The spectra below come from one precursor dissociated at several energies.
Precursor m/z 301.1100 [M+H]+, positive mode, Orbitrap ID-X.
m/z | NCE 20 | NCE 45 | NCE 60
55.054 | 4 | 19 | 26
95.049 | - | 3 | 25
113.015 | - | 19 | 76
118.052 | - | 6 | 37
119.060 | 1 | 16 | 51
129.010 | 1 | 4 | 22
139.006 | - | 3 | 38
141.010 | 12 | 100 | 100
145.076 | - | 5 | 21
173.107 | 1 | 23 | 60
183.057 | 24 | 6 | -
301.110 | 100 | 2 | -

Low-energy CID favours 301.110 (C17H18ClN2O+), whereas high-energy CID favours 141.010 (C7H6ClO+).
1. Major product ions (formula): 183.057 C10H12ClO+; 173.107 C11H13N2+; 145.076 C9H9N2+; 141.010 C7H6ClO+; 129.010 C6H6ClO+; 119.060 C7H7N2+; 118.052 C7H6N2+; 113.015 C6H6Cl+
2. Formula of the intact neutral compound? C17H17ClN2O
3. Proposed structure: Clc1ccc(OCCCCn2cnc3ccccc32)cc1
